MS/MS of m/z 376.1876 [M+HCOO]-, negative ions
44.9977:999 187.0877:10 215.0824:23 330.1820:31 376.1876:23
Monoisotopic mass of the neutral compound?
331.1896
What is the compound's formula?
C18H25N3O3
Fragmentation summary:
330.1820 C18H24N3O3-
Which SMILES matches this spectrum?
O=C(NCc1cccc(N2CCCC2=O)c1)N1CCCC(CO)C1
Which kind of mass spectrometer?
Orbitrap ID-X, MSn scans merged into one pseudo-MS2
Energy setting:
merged NCE 15/20/40/60
